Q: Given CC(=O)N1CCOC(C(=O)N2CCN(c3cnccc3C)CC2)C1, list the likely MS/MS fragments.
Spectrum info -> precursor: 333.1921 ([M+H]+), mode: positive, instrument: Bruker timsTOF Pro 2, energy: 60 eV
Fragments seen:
mz,intensity
86.061,100
135.092,27
178.135,13
114.056,6
121.077,6
119.061,5
94.064,5
147.093,4
83.061,4
161.109,3
174.105,3
68.051,3
133.077,3
141.102,3
106.067,3
142.066,2
CCS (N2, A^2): 171.1
